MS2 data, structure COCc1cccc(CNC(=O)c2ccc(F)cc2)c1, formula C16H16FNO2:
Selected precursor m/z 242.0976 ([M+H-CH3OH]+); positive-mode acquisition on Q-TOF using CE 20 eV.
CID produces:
dominant (>30%):
123.025
intermediate (5-30%):
242.098 199.093
minor (<5%):
213.071 95.030
Ion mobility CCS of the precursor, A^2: 150.6
